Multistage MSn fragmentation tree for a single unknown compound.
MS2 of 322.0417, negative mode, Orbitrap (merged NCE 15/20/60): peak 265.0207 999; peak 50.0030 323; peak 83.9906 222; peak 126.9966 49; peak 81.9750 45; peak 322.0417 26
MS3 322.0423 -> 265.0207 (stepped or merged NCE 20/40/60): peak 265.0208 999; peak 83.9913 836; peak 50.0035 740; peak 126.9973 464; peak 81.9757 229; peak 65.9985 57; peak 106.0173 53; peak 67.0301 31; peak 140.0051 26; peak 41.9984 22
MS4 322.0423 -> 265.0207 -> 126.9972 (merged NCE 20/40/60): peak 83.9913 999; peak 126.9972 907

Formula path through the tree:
C14H13ClN3O2S- -(C2H3NO)-> C12H10ClN2OS- -(C8H7Cl)-> C4H3N2OS-
Question: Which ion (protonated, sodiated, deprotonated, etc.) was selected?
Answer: [M-H]-
Question: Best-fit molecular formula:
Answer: C14H14ClN3O2S
Question: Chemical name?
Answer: N4-[2-(4-CHLOROPHENYL)ETHYL]-N2-METHYL-1,3-THIAZOLE-2,4-DICARBOXAMIDE
Question: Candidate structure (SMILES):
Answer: CNC(=O)c1nc(C(=O)NCCc2ccc(Cl)cc2)cs1
